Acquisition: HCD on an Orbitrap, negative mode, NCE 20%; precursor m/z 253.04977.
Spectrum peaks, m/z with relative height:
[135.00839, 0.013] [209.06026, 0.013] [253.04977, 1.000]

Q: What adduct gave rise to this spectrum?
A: [M-H]-
Q: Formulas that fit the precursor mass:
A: C9H11N4O3P (+0.7 ppm), C15H10O4 (-3.4 ppm), C7H12ClFN4O3 (-4.5 ppm); 16 CHNOPSFCl formulas within 5 ppm
Q: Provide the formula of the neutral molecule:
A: C15H10O4
Q: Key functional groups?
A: phenol, benzene ring
Q: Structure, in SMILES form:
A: O=c1cc(-c2ccccc2O)oc2ccc(O)cc12
Q: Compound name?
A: 6,2'-Dihydroxyflavone
